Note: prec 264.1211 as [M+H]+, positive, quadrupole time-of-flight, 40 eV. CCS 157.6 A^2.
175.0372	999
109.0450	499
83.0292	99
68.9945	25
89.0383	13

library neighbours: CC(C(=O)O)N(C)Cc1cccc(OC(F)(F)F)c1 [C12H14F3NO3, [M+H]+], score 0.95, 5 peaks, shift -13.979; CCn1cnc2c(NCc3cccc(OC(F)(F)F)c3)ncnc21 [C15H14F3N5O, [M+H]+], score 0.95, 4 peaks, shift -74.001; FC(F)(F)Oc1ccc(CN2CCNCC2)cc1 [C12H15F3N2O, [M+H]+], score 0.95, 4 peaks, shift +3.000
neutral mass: 263.1133
formula: C12H16F3NO2
smiles: CCC(CO)NCc1cccc(OC(F)(F)F)c1
